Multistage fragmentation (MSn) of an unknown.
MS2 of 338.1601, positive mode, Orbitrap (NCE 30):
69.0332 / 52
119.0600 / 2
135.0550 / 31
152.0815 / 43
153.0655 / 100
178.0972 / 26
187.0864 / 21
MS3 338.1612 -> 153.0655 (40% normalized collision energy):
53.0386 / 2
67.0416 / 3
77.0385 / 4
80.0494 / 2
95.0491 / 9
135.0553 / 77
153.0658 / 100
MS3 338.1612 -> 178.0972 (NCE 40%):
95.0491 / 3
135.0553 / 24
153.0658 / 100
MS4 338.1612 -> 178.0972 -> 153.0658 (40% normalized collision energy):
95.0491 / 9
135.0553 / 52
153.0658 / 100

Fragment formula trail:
C18H20N5O2+ -(C9H8N2O)-> C9H12N3O+
{"adduct": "[M+H]+", "formula": "C18H19N5O2", "smiles": "CC(Cc1nc(-c2ccccc2)no1)NC(=O)c1n[nH]c2c1CCC2"}
